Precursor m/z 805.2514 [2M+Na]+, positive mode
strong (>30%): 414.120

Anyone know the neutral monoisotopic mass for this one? 391.1299
Molecular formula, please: C19H22ClN3O4
Instrument: Bruker timsTOF Pro 2
Which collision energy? stepped 20/40/60 eV
CCS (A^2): 273.1
